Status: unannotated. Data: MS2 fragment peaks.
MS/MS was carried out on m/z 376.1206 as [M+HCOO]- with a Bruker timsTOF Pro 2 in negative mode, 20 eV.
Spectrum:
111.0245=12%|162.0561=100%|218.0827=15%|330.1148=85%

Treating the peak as [M+HCOO]- leaves a neutral of 376.1206 - 44.9982 = 331.1224 Da.
59 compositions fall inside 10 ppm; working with C18H18FNO4 (+1.2 ppm; RDBE 10).
Fragment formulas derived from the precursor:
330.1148 C18H17FNO4-, loss of formic acid from the adduct (CH2O2)
218.0827 C12H12NO3-, loss of C7H7FO3
162.0561 C9H8NO2-, loss of C10H11FO4
111.0245 C9H3-, loss of C10H16FNO6
Answer: C18H18FNO4, O=C1CCc2ccc(OCC(O)COc3ccc(F)cc3)cc2N1
